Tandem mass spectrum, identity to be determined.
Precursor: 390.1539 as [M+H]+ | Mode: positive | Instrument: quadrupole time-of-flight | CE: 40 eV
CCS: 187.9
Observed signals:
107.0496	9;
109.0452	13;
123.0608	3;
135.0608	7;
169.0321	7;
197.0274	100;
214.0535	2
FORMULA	C21H24FNO3S
SMILES	C(c1ccccc1F)C1(C)CCCN1C(=O)c1cc(S(C)(=O)=O)ccc1C
